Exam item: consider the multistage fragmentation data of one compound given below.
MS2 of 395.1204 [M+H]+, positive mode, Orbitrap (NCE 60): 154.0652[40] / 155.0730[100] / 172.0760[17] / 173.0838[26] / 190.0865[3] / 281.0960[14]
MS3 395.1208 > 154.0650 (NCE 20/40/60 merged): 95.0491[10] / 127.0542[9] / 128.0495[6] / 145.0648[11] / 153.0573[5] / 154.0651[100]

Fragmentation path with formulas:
C17H23N4O3S2+ -(C6H15N3O3S2)-> C11H8N+
{"formula": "C17H22N4O3S2", "class": "Pyrrolidines / Phenylpyrrolidines", "smiles": "Cc1cnc(NC(=O)c2cc(S(=O)(=O)N(C)C)ccc2N2CCCC2)s1"}
